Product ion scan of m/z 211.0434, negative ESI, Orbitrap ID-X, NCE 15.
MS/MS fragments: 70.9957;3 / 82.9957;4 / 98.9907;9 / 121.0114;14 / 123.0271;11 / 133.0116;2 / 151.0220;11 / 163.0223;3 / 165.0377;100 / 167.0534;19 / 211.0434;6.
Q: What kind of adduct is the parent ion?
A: [M-H]-
Q: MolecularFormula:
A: C10H12O3S
Q: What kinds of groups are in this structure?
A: carboxylic acid, thiophene
Q: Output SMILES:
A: O=C(O)C1(c2cccs2)CCOCC1
